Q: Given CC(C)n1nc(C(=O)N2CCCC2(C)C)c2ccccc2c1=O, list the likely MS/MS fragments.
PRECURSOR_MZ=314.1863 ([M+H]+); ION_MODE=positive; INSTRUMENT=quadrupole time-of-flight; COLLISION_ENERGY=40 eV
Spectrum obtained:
- ABUNDANT (over 30%): 145.0403 173.0353 130.0294 215.0824
- LESS ABUNDANT (5 to 30%): 117.0457 90.0350 102.0346
- LOW ABUNDANCE (up to 5%): 190.0618
Ion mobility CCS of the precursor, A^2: 176.1
